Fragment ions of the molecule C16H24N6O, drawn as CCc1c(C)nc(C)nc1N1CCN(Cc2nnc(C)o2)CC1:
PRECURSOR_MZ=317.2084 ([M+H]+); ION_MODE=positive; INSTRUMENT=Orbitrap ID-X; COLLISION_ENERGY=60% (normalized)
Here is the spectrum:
233.176 (Intensität 5)
204.150 (Intensität 24)
178.134 (Intensität 100)
176.118 (Intensität 12)
164.118 (Intensität 6)
163.123 (Intensität 4)
163.110 (Intensität 7)
162.102 (Intensität 4)
152.118 (Intensität 17)
151.123 (Intensität 4)
148.087 (Intensität 5)
137.107 (Intensität 3)
135.091 (Intensität 5)
82.065 (Intensität 21)
80.049 (Intensität 4)
56.049 (Intensität 3)
